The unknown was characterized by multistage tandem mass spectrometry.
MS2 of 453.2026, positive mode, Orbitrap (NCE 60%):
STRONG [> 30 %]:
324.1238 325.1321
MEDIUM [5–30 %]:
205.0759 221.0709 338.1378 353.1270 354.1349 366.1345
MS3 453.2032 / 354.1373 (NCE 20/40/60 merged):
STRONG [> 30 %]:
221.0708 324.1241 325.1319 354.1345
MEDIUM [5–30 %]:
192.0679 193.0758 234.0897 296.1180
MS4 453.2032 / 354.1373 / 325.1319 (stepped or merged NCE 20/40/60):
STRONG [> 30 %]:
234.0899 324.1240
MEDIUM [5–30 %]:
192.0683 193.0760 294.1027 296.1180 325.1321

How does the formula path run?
C26H25N6O2+, minus C5H9NO gives C21H16N5O+, minus CHO gives C20H15N5+
adduct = [M+H]+
formula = C26H24N6O2
class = Benzodiazines
smiles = CC(C)NC(=O)COc1cccc(-c2nc(Nc3ccc4[nH]ncc4c3)c3ccccc3n2)c1
